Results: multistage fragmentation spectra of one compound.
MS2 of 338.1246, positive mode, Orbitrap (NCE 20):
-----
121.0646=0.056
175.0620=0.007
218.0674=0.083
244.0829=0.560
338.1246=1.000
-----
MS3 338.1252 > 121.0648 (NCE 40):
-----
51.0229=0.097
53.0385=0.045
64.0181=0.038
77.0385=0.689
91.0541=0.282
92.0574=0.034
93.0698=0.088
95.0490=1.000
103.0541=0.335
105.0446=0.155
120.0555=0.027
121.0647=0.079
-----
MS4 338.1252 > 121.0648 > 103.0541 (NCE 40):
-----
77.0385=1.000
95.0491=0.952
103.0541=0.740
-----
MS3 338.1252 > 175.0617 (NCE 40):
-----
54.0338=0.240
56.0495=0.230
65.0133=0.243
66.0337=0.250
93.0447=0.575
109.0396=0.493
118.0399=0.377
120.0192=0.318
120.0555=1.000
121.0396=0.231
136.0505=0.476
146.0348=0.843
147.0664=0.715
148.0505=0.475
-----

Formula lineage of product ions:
C17H16N5O3+ -(C9H7N5O2)-> C8H9O+ -(H2O)-> C8H7+
C17H16N5O3+ -(C9H9NO2)-> C8H7N4O+
1. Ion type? [M+H]+
2. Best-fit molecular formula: C17H15N5O3
3. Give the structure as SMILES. n1(CCOc2ccccc2)ncc2c(=O)n(Cc3ccon3)cnc21
